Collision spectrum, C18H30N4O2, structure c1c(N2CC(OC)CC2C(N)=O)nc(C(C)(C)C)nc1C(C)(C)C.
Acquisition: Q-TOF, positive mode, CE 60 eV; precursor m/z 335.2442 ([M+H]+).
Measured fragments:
<pre>
    244.181 [100]
    319.213 [87]
    218.165 [78]
    232.182 [75]
    177.139 [62]
    276.207 [61]
    233.187 [43]
    234.161 [36]
</pre>
